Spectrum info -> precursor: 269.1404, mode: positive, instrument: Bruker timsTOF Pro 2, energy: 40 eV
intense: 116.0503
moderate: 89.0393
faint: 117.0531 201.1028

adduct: [M+H]+
neutral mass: 268.1324
formula: C15H16N4O
fragments: 201.1028 C12H13N2O+, 116.0503 C8H6N+, 89.0393 C7H5+
smiles: N#Cc1ccc(CNC(=O)CCCn2ccnc2)cc1
